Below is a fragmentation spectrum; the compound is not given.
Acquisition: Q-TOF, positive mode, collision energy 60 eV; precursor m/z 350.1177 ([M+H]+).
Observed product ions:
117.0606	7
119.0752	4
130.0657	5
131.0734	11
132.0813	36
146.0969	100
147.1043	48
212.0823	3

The [M+H]+ assignment implies a neutral mass of 350.1177 - 1.0073 = 349.1104 Da.
For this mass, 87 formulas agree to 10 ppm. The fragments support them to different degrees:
C17H15N7S -1.5 ppm, 100%
C19H18F3NS -2.2 ppm, 100%
C16H19N3O4S +2.3 ppm, 100%
C14H24NO5PS -2.5 ppm, 100%
While C16H19N3O4S and C17H15N7S explain an equal share of the peaks, the assignment goes to C16H19N3O4S (+2.3 ppm, RDBE 9).
Taking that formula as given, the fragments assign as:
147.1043 C10H13N+, loss of C6H7N2O4S
146.0969 C10H12N+, loss of C6H8N2O4S
132.0813 C9H10N+, loss of C7H10N2O4S
131.0734 C9H9N+, loss of C7H11N2O4S
130.0657 C9H8N+, loss of C7H12N2O4S
Fragment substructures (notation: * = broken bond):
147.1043 *N1CCCc2cc(C)ccc21
146.0969 *N1CCCc2cc(C)ccc21
132.0813 *c1ccc2c(c1)CCCN2*
131.0734 *c1ccc2c(c1)CCCN2*
Structure: CCOC(=O)c1cn[nH]c1S(=O)(=O)N1CCCc2cc(C)ccc21 (C16H19N3O4S).
